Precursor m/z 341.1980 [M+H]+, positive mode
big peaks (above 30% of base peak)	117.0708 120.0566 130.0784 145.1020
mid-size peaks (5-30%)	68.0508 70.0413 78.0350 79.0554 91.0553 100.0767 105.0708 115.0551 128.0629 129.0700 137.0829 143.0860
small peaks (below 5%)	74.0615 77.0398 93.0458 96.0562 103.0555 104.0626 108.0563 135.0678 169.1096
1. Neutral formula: C19H24N4O2
2. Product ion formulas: 145.1020 C11H13+, 130.0784 C10H10+, 120.0566 C6H6N3+, 117.0708 C9H9+, 105.0708 C8H9+
3. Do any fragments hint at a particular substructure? 91.0553 = benzyl/tropylium
4. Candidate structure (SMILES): COC1CC(c2ncn[nH]2)N(C(=O)Cc2ccc3c(c2)CCCC3)C1
5. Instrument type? Bruker timsTOF Pro 2
6. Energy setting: 60 eV
7. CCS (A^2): 183.5
